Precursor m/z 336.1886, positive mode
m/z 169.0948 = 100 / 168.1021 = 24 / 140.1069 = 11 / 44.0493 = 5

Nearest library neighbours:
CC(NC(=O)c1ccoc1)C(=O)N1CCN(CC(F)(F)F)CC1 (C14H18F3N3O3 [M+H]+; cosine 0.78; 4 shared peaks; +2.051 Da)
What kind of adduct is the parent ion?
[M+H]+
Deduce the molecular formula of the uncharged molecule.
C15H24F3N3O2
Product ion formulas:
169.0948 C6H12F3N2+; 168.1021 C9H14NO2+; 140.1069 C8H14NO+; 44.0493 C2H6N+
Any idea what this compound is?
N-{1-oxo-1-[4-(2,2,2-trifluoroethyl)piperazin-1-yl]propan-2-yl}cyclopentanecarboxamide
Enter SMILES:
C(N1CCN(C(=O)C(C)NC(=O)C2CCCC2)CC1)C(F)(F)F
Instrument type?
Orbitrap ID-X
Energy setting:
20% (normalized)
